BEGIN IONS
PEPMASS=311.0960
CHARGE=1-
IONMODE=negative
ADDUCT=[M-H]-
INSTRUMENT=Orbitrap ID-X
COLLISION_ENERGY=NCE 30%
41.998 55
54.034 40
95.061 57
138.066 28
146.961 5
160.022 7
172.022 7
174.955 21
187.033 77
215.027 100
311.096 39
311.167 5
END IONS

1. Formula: C16H16N4OS
2. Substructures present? amide; pyridine; thiophene; pyrazole
3. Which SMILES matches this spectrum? Cc1cc(C(=O)NCc2cccnc2-c2ccsc2)n(C)n1
